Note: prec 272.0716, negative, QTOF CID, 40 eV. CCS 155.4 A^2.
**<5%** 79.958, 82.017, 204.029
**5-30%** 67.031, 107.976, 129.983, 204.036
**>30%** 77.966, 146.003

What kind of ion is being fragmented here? [M-H]-. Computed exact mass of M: 273.0783. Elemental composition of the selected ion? C10H14N3O4S-. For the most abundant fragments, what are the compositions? 146.003 C3H4N3O2S-; 129.983 C3H2N2O2S-; 79.958 O3S-; 77.966 NO2S-; 67.031 C3H3N2-. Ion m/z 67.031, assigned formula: C3H3N2-. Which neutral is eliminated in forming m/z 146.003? C7H10O2. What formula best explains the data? C10H15N3O4S. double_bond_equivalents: 5. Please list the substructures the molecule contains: carboxylic acid; sulfonamide; imidazole. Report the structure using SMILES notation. N(CC1(C(=O)O)CCCC1)S(=O)(=O)c1c[nH]cn1.
